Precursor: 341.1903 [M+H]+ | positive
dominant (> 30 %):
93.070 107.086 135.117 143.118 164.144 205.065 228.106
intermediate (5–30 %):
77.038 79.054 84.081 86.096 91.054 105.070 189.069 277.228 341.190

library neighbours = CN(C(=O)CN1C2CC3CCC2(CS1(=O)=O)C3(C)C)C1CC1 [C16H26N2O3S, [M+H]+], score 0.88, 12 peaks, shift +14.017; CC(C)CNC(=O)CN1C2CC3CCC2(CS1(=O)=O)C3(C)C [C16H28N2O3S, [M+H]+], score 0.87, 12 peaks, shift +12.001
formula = C17H28N2O3S
smiles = C1CCN(C(=O)CN2C3CC4CCC3(CS2(=O)=O)C4(C)C)CC1
instrument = Bruker timsTOF Pro 2
collision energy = 40 eV
ccs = 178.1
